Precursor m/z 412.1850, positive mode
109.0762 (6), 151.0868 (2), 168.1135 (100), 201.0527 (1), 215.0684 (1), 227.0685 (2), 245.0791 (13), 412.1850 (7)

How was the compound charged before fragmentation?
[M+H]+
Which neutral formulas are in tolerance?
C23H26FN3OS (-0.8 ppm), C20H24F3N3O3 (+1.8 ppm), C18H21N9O3 (+2.4 ppm), C10H25F4N9O2S (-2.6 ppm); 58 CHNOPSFCl formulas within 5 ppm
Proposed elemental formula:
C20H24F3N3O3
What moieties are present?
amide, benzene ring, pyrazole, trifluoromethyl
Annotated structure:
Cc1c(CCC(=O)NC2(c3cccc(OC(F)(F)F)c3)CCOCC2)cnn1C
Instrument:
Orbitrap ID-X
Energy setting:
20% (normalized)
